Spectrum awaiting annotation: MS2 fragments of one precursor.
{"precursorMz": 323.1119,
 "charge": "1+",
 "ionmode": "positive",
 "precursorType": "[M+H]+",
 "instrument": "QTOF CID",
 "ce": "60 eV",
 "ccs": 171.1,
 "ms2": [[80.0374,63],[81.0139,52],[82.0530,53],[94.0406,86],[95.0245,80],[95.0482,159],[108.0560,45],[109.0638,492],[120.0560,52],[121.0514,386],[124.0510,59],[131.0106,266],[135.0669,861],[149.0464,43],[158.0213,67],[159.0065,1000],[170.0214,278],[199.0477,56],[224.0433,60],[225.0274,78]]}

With [M+H]+ as the ion type, we get M = 323.1119 - 1.0073 = 322.1046.
Mass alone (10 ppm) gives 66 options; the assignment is C15H13F3N4O, error +1.5 ppm, RDBE 10.
Product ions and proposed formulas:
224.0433 C10H5F3N3+, loss of C5H9NO
159.0065 C7H2F3O+, loss of C8H12N4
158.0213 C7H3F3N+, loss of C8H11N3O
135.0669 C6H7N4+, loss of C9H7F3O
131.0106 C6H2F3+, loss of C9H12N4O
124.0510 C5H6N3O+, loss of C10H8F3N
121.0514 C5H5N4+, loss of C10H9F3O
120.0560 C6H6N3+, loss of C9H8F3NO
80.0374 C4H4N2+, loss of C11H10F3N2O
The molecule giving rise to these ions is O=C(Nc1cncnc1N1CCCC1)c1ccc(F)c(F)c1F (C15H13F3N4O).
